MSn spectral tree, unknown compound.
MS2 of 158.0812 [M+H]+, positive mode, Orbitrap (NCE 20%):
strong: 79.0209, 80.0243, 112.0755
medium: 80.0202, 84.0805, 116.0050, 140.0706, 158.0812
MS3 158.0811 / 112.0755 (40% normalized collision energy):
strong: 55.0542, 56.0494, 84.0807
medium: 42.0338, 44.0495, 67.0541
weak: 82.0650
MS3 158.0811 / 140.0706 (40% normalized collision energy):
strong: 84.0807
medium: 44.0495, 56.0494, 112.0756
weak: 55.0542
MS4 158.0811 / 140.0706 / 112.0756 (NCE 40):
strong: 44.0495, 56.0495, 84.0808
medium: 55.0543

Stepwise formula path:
C7H12NO3+, minus CH2O2 gives C6H10NO+
C7H12NO3+, minus H2O gives C7H10NO2+, minus CO gives C6H10NO+
Question: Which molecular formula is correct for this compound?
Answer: C7H11NO3
Question: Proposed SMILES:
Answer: O=C(O)CN1CCCCC1=O
Question: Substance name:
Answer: (2-oxopiperidin-1-yl)acetic acid
